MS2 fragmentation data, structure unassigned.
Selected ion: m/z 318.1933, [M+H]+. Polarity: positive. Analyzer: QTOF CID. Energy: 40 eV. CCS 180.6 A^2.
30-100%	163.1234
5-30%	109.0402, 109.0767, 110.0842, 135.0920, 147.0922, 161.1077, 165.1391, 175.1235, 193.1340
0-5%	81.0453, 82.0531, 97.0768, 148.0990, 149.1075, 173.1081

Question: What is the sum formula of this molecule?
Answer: C16H23N5O2
Question: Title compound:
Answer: N-[(1-ethyl-1H-imidazol-2-yl)(oxan-4-yl)methyl]-1-methyl-1H-pyrazole-4-carboxamide
Question: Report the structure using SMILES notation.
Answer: CCn1ccnc1C(NC(=O)c1cnn(C)c1)C1CCOCC1
